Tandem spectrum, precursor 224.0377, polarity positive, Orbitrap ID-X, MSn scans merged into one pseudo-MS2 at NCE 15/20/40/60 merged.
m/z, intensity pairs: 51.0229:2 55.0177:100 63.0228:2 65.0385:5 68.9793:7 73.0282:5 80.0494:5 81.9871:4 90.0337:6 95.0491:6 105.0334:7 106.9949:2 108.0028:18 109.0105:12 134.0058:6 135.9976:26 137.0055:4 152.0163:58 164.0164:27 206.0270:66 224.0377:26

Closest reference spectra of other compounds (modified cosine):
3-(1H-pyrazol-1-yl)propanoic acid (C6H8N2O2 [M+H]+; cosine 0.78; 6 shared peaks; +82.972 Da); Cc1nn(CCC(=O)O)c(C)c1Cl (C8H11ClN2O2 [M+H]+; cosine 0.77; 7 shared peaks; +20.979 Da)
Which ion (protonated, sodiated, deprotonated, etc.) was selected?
[M+H]+
Formula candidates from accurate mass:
C10H9NO3S (+0.5 ppm), C8H3F2N5O (-0.6 ppm), C10H7ClFN3 (-3.7 ppm), C5H10ClN5OS (+4.3 ppm); 6 CHNOPSFCl formulas within 5 ppm
Which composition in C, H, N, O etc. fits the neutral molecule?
C10H9NO3S
Unsaturation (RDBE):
7
Please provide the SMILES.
O=C(O)CCn1sc2ccccc2c1=O
